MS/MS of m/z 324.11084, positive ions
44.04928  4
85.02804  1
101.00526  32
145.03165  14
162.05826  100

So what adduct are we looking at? [M+H]+. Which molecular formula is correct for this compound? C12H21NO7S. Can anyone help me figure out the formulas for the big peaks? 162.05826 C6H12NO2S+, 145.03165 C6H9O2S+, 101.00526 C4H5OS+. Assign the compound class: Lipids and lipid-like molecules > Fatty Acyls. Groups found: amide, alcohol, thioether, glycoside. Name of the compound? Entadamide-a-beta-d-glucopyranoside. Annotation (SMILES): CSC=CC(=O)NCCOC1OC(CO)C(O)C(O)C1O. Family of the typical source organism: Fabaceae. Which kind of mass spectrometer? Orbitrap ID-X. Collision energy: NCE 20.
